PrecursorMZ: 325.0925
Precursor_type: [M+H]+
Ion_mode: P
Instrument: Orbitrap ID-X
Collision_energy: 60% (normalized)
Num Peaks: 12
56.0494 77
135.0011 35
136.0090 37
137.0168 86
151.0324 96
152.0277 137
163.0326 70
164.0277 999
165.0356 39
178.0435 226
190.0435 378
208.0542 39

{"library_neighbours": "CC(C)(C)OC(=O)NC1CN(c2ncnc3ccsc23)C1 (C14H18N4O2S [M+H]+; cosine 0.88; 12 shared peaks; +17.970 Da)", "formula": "C14H14F2N4OS", "fragments": "190.0435 C9H8N3S+, 178.0435 C8H8N3S+, 164.0277 C7H6N3S+, 152.0277 C6H6N3S+, 137.0168 C6H5N2S+", "groups": "amide, thiophene, pyrimidine", "smiles": "O=C(NC1CN(c2ncnc3ccsc23)C1)C1CC(F)(F)C1"}
